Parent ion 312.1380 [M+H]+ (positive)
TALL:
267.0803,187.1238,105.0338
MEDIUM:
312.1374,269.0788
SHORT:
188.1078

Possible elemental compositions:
C14H18F5NO (-0.4 ppm), C14H21N3O3S (+1.2 ppm), C9H22ClN7OS (+3.9 ppm), C10H20F2N5O2P (-5.0 ppm); 35 CHNOPSFCl formulas within 10 ppm
Determine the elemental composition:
C14H21N3O3S
Label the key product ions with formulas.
267.0803 C12H15N2O3S+; 187.1238 C12H15N2+; 105.0338 C7H5O+
Unsaturation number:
6
Inferred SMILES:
CN(C)S(=O)(=O)NC1CCCN(C(=O)c2ccccc2)C1
Name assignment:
[(1-benzoylpiperidin-3-yl)sulfamoyl]dimethylamine
MS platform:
Bruker timsTOF Pro 2
Collision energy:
20 eV
Collision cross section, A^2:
166.3
